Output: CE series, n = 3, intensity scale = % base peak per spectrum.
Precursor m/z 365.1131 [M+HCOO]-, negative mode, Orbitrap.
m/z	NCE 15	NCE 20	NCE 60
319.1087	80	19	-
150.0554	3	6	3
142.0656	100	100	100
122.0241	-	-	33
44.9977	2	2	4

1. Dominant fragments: 319.1087 C19H15N2O3-; 142.0656 C10H8N-; 122.0241 C6H4NO2-
2. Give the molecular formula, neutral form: C19H16N2O3
3. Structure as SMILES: O=C(Nc1ccc2c(c1)OCCO2)Nc1cccc2ccccc12
